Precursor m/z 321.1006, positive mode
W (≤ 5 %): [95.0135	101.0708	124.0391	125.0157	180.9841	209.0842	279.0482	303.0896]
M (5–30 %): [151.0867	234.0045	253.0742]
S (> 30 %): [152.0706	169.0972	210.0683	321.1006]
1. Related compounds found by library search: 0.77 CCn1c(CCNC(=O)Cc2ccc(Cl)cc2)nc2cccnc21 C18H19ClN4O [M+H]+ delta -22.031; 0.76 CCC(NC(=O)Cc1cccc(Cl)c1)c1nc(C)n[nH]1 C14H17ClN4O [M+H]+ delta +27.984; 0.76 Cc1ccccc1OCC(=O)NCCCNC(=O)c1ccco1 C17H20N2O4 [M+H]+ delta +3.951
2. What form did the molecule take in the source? [M+H]+
3. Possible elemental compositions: C11H20ClF3N2OS (-1.2 ppm), C16H17ClN2O3 (+1.7 ppm), C14H16N4O3S (-3.1 ppm); 35 CHNOPSFCl formulas within 5 ppm
4. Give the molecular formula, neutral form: C16H17ClN2O3
5. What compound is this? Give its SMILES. O=C(Cc1ccc(Cl)cc1)NCCCNC(=O)c1ccco1
6. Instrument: Orbitrap ID-X
7. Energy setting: NCE 20%
